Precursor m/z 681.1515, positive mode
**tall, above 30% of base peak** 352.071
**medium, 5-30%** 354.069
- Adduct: [2M+Na]+
- Based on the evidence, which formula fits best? C14H14F3N3OS
- MS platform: Bruker timsTOF Pro 2
- Collision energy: stepped 20/40/60 eV
- CCS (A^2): 235.8
